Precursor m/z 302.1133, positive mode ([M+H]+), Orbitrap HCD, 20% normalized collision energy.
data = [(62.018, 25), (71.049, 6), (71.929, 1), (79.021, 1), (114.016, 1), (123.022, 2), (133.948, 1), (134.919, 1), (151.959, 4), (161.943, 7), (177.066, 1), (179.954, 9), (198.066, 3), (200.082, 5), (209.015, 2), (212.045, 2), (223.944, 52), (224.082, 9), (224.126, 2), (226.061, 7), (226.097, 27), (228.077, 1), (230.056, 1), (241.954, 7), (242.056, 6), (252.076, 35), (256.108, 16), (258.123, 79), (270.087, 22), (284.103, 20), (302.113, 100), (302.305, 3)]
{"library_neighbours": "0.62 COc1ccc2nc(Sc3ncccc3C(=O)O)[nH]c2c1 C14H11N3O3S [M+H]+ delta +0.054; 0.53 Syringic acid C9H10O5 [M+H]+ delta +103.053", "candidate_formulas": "C15H15N3O4 (-0.8 ppm), C15H21ClFNS (-2.3 ppm), C12H16FN3O5 (-4.6 ppm); 17 CHNOPSFCl formulas within 5 ppm", "formula": "C15H15N3O4", "precursor_ion": "C15H16N3O4+", "smiles": "COCCCn1c(C(=O)O)cc2c(=O)n3ccccc3nc21"}
